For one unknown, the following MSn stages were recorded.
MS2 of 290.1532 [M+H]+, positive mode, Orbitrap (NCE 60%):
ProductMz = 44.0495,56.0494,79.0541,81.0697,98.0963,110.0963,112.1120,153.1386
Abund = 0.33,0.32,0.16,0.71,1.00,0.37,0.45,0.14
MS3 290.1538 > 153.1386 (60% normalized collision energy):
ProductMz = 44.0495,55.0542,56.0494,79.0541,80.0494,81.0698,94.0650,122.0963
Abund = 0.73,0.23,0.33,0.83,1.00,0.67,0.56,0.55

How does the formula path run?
C12H24N3O3S+ -(C3H7NO3S)-> C9H17N2+
{"formula": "C12H23N3O3S", "smiles": "CCS(=O)(=O)NCCN1CC(=O)NC2CCCCC21"}
